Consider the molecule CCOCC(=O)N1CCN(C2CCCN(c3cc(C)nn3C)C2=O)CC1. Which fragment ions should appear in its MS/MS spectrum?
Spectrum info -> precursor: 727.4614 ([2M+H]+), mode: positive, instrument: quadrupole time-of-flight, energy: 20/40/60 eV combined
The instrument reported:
Tall: [164.1192 [C9H14N3+],364.2343 [C18H30N5O3+]]
Short: [225.1593 [C12H21N2O2+],290.2001 [C15H24N5O+]]
CCS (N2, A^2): 262.8
